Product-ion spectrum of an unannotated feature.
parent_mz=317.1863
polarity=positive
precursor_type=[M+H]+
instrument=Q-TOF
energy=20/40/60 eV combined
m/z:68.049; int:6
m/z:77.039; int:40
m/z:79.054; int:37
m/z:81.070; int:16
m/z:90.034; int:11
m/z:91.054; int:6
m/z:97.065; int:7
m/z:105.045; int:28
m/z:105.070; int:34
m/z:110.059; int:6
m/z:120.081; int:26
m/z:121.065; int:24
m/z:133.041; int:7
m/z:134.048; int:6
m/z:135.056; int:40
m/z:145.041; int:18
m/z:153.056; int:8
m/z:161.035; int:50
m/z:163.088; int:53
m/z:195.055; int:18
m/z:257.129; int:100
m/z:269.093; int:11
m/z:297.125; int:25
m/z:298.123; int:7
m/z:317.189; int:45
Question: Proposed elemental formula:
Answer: C18H24N2O3
Question: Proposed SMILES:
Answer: Cc1noc(C)c1CC(=O)NCc1cccc(COC(C)C)c1
Question: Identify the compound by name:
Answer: 2-(3,5-dimethyl-1,2-oxazol-4-yl)-N-({3-[(propan-2-yloxy)methyl]phenyl}methyl)acetamide
